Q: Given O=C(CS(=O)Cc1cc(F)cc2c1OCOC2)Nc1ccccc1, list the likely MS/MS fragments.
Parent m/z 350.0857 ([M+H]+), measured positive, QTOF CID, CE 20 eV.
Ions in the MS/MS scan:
137.040 <100>; 167.051 <94>; 320.076 <28>; 302.065 <28>; 230.097 <23>; 210.072 <5>
183.036 <5>; 166.032 <4>
Collision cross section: 168.5
